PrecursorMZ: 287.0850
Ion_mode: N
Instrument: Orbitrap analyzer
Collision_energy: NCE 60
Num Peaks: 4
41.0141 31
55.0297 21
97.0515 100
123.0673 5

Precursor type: [M+Cl]-. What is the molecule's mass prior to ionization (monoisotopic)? 252.1157. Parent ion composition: C10H16ClN6S-. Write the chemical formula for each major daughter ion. 123.0673 C5H7N4-, 97.0515 C3H5N4-, 55.0297 C2H3N2-, 41.0141 CHN2-. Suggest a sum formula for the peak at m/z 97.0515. C3H5N4-. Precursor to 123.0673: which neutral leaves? C5H9ClN2S. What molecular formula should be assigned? C10H16N6S. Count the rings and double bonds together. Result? 6. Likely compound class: Azoles / Imidazoles. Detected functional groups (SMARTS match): nitrile; guanidine; thioether; imidazole. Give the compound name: cimetidine. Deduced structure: CN=C(NC#N)NCCSCc1nc[nH]c1C.
